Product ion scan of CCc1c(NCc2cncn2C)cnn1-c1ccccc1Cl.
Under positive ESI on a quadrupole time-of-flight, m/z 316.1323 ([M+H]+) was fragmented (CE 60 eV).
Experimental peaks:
81.0459 [0.058] / 83.0618 [0.183] / 95.0613 [1.000] / 96.0689 [0.345] / 130.0658 [0.028] / 138.0117 [0.047] / 156.0688 [0.040] / 157.0767 [0.137] / 159.0925 [0.023] / 166.0420 [0.029] / 184.0881 [0.059] / 191.0377 [0.045]
Ion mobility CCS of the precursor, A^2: 173.2
